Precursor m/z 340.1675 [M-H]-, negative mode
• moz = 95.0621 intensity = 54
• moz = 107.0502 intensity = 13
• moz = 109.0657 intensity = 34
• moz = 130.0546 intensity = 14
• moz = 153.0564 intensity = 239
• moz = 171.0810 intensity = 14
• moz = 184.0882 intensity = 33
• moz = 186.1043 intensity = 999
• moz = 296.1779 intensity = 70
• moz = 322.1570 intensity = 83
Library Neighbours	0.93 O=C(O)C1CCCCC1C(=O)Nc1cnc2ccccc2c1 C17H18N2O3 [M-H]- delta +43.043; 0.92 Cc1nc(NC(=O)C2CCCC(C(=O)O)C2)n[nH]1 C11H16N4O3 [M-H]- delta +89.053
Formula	C19H23N3O3
Fragments	322.1570 C19H20N3O2-, 296.1779 C18H22N3O-, 186.1043 C11H12N3-, 184.0882 C11H10N3-, 153.0564 C8H9O3-, 109.0657 C7H9O-, 95.0621 C5H7N2-
Smiles	Cc1cc(C)n(-c2cccc(NC(=O)C3CCC(C(=O)O)CC3)c2)n1
Instrument	Bruker timsTOF Pro 2
Collision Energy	40 eV
Ccs	204.0
